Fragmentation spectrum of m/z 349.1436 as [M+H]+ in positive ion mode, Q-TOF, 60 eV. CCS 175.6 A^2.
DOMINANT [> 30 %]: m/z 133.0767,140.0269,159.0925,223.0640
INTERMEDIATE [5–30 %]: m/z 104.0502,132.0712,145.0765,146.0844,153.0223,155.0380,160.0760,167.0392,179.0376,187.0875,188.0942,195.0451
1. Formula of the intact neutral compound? C17H21ClN4O2
2. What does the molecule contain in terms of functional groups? lactam, aniline nitrogen, benzene ring, aryl chloride
3. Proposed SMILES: CC(C)(C)c1noc(CNc2cc(N3CCCC3=O)ccc2Cl)n1
